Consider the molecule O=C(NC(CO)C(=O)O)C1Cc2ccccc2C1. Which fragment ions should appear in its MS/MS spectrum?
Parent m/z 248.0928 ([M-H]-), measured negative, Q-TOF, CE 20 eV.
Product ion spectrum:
248.092;36
218.082;100
200.072;20
186.092;43
174.092;40
172.076;3
161.061;3
115.055;5
104.035;3
74.024;8
CCS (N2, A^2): 163.1
